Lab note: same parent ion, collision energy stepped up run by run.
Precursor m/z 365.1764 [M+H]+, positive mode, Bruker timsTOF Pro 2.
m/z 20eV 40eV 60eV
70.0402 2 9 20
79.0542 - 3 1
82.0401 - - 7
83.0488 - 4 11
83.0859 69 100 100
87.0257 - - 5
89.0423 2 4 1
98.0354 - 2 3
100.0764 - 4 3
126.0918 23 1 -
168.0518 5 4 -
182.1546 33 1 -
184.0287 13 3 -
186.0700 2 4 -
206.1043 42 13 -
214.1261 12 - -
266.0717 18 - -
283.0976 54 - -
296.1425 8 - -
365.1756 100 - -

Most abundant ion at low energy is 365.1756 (C16H25N6O2S+); at high energy it is 83.0859 (C6H11+).
1. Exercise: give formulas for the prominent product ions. 283.0976 C10H15N6O2S+, 266.0717 C10H12N5O2S+, 214.1261 C11H20NOS+, 184.0287 C5H6N5OS+, 182.1546 C11H20NO+, 126.0918 C7H12NO+, 83.0859 C6H11+, 83.0488 C5H7O+
2. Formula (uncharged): C16H24N6O2S
3. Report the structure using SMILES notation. CC(C)C(Sc1nnc(Cn2cncn2)o1)C(=O)NC1CCCCC1
